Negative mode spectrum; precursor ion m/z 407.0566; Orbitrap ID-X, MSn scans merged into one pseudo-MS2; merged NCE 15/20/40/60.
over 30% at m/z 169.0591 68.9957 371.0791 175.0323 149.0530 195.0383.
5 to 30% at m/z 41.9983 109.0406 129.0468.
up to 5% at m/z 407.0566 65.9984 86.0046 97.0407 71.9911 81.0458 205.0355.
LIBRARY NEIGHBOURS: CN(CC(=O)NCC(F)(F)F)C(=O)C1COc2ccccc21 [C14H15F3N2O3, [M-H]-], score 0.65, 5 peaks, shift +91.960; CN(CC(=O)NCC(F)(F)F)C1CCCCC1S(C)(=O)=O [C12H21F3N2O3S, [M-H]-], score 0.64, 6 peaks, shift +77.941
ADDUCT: [M+Cl]-
NEUTRAL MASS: 372.0868
CANDIDATE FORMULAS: C15H15F3N4O2S (+1.1 ppm), C12H19ClF6N2S (+2.8 ppm), C12H14ClFN8O3 (+2.8 ppm), C11H14FN8O4P (+3.3 ppm), C10H16ClF3N8S (+3.4 ppm); 75 CHNOPSFCl formulas within 5 ppm
FORMULA: C15H15F3N4O2S
DIAGNOSTIC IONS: 41.9983 = cyanate
SMILES: CC(NC(=O)Nc1csnc1-c1ccccc1)C(=O)NCC(F)(F)F
